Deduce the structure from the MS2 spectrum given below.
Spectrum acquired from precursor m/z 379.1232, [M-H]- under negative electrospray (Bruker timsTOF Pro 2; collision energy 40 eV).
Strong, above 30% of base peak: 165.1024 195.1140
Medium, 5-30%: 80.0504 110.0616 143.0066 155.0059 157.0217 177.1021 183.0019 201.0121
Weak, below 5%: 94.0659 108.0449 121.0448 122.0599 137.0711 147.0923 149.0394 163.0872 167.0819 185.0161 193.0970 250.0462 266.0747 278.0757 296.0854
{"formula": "C19H22ClFN2O3", "smiles": "O=C(NC1CC1)C1CC2OCCC2N1C(=O)CCc1ccc(Cl)c(F)c1"}
